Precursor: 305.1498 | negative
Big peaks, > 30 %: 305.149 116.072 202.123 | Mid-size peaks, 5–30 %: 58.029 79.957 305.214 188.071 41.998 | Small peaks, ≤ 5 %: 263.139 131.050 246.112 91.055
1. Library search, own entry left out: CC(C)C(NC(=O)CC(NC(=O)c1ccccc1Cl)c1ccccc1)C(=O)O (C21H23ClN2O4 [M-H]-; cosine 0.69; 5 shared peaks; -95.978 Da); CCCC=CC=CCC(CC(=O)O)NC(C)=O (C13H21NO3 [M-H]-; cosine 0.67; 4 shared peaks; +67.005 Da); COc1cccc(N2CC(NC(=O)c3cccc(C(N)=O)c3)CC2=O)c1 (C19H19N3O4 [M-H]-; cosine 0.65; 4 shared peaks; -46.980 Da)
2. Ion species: [M-H]-
3. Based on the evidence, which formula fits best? C16H22N2O4
4. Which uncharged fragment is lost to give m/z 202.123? C3H5NO3
5. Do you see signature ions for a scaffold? 41.998 = cyanate
6. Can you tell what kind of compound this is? Organic acids and derivatives > Carboxylic acids and derivatives > Amino acids, peptides, and analogues
7. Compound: acetyl-phenylalanylvaline
8. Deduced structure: CC(=O)NC(Cc1ccccc1)C(=O)NC(C(=O)O)C(C)C
9. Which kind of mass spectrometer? Orbitrap ID-X
10. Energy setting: NCE 20/30/60 merged
